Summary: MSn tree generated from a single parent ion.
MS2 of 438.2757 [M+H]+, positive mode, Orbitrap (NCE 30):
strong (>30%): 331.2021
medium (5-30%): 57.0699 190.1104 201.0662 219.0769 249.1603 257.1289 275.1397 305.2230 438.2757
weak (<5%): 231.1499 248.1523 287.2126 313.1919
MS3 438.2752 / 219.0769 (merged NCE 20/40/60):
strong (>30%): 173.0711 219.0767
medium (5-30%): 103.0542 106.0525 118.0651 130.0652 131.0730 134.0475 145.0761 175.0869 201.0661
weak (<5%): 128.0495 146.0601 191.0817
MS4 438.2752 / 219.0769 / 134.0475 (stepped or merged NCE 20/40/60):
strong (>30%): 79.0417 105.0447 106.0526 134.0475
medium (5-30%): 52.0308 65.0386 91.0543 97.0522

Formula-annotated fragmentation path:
C26H36N3O3+, minus C15H25N gives C11H11N2O3+, minus C4H5O2 gives C7H6N2O+
1. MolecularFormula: C26H35N3O3
2. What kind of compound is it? N-phenylureas
3. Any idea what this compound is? IDO-IN-4
4. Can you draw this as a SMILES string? Cc1ccc(NC(=O)Nc2cc(C3CC3C(=O)O)ccc2N(CC(C)C)CC(C)C)cc1
